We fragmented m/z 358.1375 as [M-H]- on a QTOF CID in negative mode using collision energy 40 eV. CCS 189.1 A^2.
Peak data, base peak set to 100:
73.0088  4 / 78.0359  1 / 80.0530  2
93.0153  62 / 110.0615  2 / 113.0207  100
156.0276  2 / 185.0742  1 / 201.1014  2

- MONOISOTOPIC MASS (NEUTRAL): 359.1445
- Candidate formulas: C11H21ClF3N7O (-0.1 ppm), C19H19F2N3O2 (+0.7 ppm), C14H20ClF2N7 (+3.1 ppm); 69 CHNOPSFCl formulas within 10 ppm
- What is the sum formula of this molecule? C19H19F2N3O2
- Give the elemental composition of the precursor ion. C19H18F2N3O2-
- What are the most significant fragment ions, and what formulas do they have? 113.0207 C6H3F2-, 73.0088 C6H-
- Structure, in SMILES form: O=C(NCc1cccnc1)C1CCN(C(=O)c2ccc(F)cc2F)CC1
